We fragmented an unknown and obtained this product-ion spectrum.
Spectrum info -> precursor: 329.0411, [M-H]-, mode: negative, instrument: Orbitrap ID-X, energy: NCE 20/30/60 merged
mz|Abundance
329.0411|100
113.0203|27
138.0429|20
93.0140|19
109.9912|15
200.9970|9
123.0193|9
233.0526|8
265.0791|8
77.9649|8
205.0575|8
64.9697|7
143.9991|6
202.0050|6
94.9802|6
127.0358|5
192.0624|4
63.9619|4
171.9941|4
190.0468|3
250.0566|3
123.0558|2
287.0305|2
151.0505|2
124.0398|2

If [M-H]- is correct, the neutral compound is 329.0411 + 1.0073 = 330.0484 Da.
Within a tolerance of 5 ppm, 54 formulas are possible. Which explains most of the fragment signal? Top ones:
C9H17ClFN4O2PS +0.4 ppm, 75%
C13H12F2N2O4S -0.6 ppm, 100%
C8H13ClF2N6O2S +2.0 ppm, 80%
C12H10F3N4O2P -2.9 ppm, 81%
C9H19N2O5PS2 +3.3 ppm, 76%
C13H12F2N2O4S explains m/z 265.0791 as C13H11F2N2O2-, a fragment for which C12H10F3N4O2P has no subformula.
Fragments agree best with C13H12F2N2O4S, which has 8 rings plus double bonds and a -0.6 ppm error.
The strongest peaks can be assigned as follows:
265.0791 C13H11F2N2O2-, loss of sulfur dioxide (O2S)
233.0526 C12H7F2N2O-, loss of CH4O3S
205.0575 C11H7F2N2-, loss of C2H4O4S
200.9970 C6H5N2O4S-, loss of C7H6F2
138.0429 C6H6N2O2-, loss of C7H5F2O2S
113.0203 C6H3F2-, loss of C7H8N2O4S
93.0140 C6H2F-, loss of C7H9FN2O4S
77.9649 NO2S-, loss of C13H11F2NO2
64.9697 HO2S-, loss of C13H10F2N2O2
ID: COC(=O)C1=CN(Cc2cc(F)cc(F)c2)S(=O)(=O)N=C1C  FORMULA: C13H12F2N2O4S
